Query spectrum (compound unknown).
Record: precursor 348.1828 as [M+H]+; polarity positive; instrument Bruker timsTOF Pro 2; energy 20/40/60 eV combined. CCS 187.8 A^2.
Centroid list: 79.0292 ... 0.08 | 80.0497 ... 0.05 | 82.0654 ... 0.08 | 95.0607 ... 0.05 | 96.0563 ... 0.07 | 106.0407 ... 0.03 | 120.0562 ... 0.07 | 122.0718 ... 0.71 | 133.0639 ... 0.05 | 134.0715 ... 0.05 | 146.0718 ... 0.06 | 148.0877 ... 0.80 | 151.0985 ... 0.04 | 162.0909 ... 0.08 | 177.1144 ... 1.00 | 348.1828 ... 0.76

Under [M+H]+, neutral M equals 348.1828 - 1.0073 = 347.1755 Da.
Mass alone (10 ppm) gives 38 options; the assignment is C20H21N5O, error +2.6 ppm, RDBE 13.
Diagnostic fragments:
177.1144 C9H13N4+, loss of C11H9NO
148.0877 C8H10N3+, loss of C12H12N2O
122.0718 C6H8N3+, loss of C14H14N2O
120.0562 C6H6N3+, loss of C14H16N2O
96.0563 C4H6N3+, loss of C16H16N2O
82.0654 C5H8N+, loss of C15H14N4O
79.0292 C4H3N2+, loss of C16H19N3O
The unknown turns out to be N-(naphthalen-1-yl)-2-[4-(pyrimidin-2-yl)piperazin-1-yl]acetamide; its formula is C20H21N5O and its SMILES is O=C(CN1CCN(c2ncccn2)CC1)Nc1cccc2ccccc12.
